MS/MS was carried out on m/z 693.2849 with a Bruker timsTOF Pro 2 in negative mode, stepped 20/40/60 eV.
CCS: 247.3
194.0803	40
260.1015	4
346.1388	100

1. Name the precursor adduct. [2M-H]-
2. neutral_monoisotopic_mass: 347.1457
3. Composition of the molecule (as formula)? C15H20F3N3O3
4. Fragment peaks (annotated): 346.1388 C15H19F3N3O3-, 260.1015 C11H13F3N3O-, 194.0803 C8H11F3NO-
5. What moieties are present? carboxylic acid; amide; pyrazole; trifluoromethyl
6. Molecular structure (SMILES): CC(C)(C(=O)O)n1ccc(NC(=O)C2CCCC(C(F)(F)F)C2)n1
